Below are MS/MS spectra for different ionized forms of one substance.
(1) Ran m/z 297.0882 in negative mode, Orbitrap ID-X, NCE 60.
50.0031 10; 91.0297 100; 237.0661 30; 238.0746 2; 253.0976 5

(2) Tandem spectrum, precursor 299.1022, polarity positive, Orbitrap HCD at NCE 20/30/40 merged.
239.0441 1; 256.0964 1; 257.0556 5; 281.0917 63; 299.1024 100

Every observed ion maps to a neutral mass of 298.0955 from 297.0882 as [M-H]-, 298.0949 from 299.1022 as [M+H]+.
1. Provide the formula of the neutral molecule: C16H14N2O4
2. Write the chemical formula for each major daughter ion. from the [M+H]+ precursor, 281.0917 C16H13N2O3+; 257.0556 C13H9N2O4+
3. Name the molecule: amlexanox
4. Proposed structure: CC(C)c1ccc2oc3nc(N)c(C(=O)O)cc3c(=O)c2c1
